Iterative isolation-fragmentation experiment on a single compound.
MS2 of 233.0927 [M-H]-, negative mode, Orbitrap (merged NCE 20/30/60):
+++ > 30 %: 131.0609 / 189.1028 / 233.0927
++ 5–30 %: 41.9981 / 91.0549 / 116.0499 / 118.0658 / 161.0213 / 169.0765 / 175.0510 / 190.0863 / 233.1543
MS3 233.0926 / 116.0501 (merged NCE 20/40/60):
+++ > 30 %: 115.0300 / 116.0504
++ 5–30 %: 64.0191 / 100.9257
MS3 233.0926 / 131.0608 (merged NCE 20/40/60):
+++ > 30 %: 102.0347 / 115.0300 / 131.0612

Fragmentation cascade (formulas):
C12H13N2O3-, minus C4H7NO3 gives C8H6N-
C12H13N2O3-, minus C4H6O3 gives C8H7N2-
formula: C12H14N2O3
smiles: O=C(O)CN1CCC(c2ccccc2)NC1=O
